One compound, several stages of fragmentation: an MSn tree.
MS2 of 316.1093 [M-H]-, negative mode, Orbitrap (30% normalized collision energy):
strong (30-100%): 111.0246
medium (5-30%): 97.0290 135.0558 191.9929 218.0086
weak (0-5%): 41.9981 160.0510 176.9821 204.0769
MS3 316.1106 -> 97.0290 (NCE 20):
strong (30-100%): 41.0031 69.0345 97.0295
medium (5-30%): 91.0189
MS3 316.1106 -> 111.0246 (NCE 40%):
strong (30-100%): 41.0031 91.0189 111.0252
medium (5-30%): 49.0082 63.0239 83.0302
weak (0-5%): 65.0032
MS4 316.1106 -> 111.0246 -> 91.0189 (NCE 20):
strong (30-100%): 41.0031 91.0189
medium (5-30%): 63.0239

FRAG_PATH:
C16H15FN3O3- -(C10H11N3O2)-> C6H4FO- -(FH)-> C6H3O-
FORMULA: C16H16FN3O3
SMILES: NC(=O)c1cccc(NC(=O)NCCOc2ccc(F)cc2)c1
